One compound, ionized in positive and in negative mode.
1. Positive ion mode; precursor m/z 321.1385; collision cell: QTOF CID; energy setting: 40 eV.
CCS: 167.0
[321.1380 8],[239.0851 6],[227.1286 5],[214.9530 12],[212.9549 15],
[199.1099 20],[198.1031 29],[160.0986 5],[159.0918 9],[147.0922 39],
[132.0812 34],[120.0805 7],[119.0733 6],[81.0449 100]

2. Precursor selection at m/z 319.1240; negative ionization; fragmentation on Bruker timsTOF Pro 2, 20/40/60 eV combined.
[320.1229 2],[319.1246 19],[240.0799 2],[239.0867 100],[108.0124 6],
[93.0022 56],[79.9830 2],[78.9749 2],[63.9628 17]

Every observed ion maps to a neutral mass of 320.1312 from 321.1385 as [M+H]+; 320.1313 from 319.1240 as [M-H]-.
Q: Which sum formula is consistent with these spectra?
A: C15H20N4O2S
Q: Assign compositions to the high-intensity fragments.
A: from the [M-H]- precursor, 239.0867 C11H15N2O2S-; 108.0124 C2H6NO2S-; 93.0022 C2H5O2S-; 63.9628 O2S-
Q: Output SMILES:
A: C(Nc1cccc2c1CCN(S(=O)(=O)CC)C2)c1ncc[nH]1
